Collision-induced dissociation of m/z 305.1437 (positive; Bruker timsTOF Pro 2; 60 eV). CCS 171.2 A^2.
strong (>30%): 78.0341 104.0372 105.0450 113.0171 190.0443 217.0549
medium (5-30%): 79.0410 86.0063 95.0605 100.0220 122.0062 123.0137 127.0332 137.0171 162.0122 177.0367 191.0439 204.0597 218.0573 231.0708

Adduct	[M+H]+
Neutral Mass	304.1358
Formula	C15H20N4OS
Rdbe	8
Smiles	c1ccc(-c2nnc(N3CC(C)(C)OC(C)(C)C3)s2)nc1
